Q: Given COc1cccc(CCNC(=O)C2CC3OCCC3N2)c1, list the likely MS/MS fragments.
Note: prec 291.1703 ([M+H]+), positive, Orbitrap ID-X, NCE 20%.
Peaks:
Product m/z:
291.170 152.107 135.080 112.076 94.065
abundance:
31 31 4 100 3
ion:
[C16H23N2O3+] [C9H14NO+] [C9H11O+] [C6H10NO+] [C6H8N+]
